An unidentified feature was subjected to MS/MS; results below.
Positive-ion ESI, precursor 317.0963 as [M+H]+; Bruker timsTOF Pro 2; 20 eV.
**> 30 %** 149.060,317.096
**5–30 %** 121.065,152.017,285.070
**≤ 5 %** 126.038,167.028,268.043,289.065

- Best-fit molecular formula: C16H16N2O3S
- Connectivity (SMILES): N(Cc1ccc(C(=O)OC)cc1)C(=O)c1scnc1C1CC1
